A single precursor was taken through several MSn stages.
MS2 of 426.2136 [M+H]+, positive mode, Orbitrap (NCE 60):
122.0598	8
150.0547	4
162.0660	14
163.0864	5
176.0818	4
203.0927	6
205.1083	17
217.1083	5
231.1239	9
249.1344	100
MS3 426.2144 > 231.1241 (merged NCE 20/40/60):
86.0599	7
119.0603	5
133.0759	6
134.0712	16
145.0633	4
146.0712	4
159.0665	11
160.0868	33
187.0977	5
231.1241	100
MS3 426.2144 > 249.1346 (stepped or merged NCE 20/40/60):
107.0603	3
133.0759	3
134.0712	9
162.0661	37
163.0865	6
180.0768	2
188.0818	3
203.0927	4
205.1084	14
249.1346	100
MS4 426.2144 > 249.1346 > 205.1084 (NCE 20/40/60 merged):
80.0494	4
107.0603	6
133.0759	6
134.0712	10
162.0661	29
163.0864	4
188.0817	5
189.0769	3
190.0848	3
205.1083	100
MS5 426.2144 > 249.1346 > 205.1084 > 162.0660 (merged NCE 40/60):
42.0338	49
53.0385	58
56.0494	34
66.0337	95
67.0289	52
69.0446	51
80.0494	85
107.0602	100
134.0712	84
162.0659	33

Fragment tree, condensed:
C22H28N5O4+ -(C10H13NO3)-> C12H15N4O+
C22H28N5O4+ -(C10H11NO2)-> C12H17N4O2+ -(C2H4O)-> C10H13N4O+ -(C2H5N)-> C8H8N3O+
Q: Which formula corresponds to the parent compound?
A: C22H27N5O4
Q: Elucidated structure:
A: CCOc1ccc(NC(=O)Cn2c(N3CCOCC3)nc3cc(C)n(C)c3c2=O)cc1
Q: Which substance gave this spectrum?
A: 2-[5,6-DIMETHYL-2-(MORPHOLIN-4-YL)-4-OXO-3H,4H,5H-PYRROLO[3,2-D]PYRIMIDIN-3-YL]-N-(4-ETHOXYPHENYL)ACETAMIDE
